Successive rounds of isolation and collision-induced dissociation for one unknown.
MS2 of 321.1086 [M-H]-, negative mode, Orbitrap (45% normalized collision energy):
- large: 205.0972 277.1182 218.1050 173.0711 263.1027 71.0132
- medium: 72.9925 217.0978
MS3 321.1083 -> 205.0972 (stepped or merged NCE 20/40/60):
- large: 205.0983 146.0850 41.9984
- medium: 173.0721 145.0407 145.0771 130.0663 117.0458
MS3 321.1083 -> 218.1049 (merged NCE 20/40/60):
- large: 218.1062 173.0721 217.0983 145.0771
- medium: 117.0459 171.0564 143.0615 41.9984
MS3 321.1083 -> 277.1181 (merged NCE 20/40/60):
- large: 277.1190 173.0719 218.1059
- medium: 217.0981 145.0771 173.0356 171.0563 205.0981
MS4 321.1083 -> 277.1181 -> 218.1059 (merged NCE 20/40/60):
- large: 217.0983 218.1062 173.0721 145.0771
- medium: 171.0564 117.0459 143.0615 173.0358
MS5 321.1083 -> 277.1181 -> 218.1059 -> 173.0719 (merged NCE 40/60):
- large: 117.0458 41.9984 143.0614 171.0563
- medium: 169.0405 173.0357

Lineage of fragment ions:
C15H17N2O6- -(C4H4O4)-> C11H13N2O2-
C15H17N2O6- -(CO2)-> C14H17N2O4- -(C2H3O2)-> C12H14N2O2- -(C2H5O)-> C10H9N2O-
Proposed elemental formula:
C15H18N2O6
Identify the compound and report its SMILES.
COC(=O)N1CCCc2cc(NC(=O)COCC(=O)O)ccc21
